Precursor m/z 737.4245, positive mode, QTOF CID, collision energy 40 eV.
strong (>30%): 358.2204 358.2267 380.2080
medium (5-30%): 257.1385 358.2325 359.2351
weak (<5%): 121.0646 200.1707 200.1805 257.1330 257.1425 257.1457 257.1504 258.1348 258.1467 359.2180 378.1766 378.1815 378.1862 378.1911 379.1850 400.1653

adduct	[2M+Na]+
formula	C19H27N5O2
fragments	257.1385 C14H17N4O+
rdbe	9
groups	amide; tertiary amine; benzene ring; piperazine; pyrazole
name	N,N-diethyl-2-[4-(5-methyl-1H-indazole-3-carbonyl)piperazin-1-yl]acetamide
smiles	CCN(CC)C(=O)CN1CCN(C(=O)c2n[nH]c3ccc(C)cc23)CC1
